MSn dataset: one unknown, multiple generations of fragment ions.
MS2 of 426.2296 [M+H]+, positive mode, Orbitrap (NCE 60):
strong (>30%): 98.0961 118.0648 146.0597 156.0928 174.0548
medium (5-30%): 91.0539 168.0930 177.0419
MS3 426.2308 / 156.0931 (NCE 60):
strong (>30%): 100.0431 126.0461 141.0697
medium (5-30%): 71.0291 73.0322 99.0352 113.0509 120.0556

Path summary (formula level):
C23H29FN5O2+, minus C16H18N2O2 gives C7H11FN3+
FORMULA	C23H28FN5O2
SMILES	[nH]1c(C(=O)N2CCC(CN(C)c3ncnc(CC)c3F)CC2)c(OC)c2ccccc12
